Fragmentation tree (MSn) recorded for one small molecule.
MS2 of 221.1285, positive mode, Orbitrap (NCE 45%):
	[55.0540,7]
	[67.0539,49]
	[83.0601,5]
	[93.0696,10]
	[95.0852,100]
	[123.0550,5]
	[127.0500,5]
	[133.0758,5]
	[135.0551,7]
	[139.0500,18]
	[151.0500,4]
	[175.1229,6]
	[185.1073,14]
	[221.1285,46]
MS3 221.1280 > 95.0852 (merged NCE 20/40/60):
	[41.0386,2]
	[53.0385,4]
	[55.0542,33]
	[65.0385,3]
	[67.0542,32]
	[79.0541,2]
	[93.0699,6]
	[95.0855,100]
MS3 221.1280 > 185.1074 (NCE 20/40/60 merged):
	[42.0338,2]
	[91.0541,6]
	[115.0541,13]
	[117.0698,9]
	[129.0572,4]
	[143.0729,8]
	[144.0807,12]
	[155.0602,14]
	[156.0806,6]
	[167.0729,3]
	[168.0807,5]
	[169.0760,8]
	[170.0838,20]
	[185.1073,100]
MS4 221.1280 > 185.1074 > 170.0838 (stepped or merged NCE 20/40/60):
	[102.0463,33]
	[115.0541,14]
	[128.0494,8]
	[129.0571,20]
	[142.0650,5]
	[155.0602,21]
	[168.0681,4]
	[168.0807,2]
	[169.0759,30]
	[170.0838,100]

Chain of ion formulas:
C12H17N2O2+ -(C5H6N2O2)-> C7H11+
C12H17N2O2+ -(H4O2)-> C12H13N2+ -(CH3)-> C11H10N2+
Adduct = [M+H]+
Formula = C12H16N2O2
Smiles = Cn1cc(C(=O)O)c(C2CC3CCC2C3)n1
